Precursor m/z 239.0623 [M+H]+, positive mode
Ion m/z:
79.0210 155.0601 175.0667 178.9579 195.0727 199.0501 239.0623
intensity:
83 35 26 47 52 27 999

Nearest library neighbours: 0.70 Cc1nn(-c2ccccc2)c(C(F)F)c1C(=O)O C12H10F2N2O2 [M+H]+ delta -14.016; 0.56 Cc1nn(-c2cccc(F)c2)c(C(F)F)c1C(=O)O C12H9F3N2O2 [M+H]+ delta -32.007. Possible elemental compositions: C16H11Cl (+0.4 ppm), C11H8F2N2O2 (-1.5 ppm), C8H15ClN2O2S (+3.1 ppm), C6H14N4O2S2 (-3.3 ppm), C12H12FO2P (-3.7 ppm); 9 CHNOPSFCl formulas within 5 ppm. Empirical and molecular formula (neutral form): C11H8F2N2O2. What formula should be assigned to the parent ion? C11H9F2N2O2+. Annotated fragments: 195.0727 C10H9F2N2+; 155.0601 C10H7N2+. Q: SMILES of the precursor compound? O=C(O)c1cnn(-c2ccccc2)c1C(F)F. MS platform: Orbitrap ID-X. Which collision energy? NCE 20.
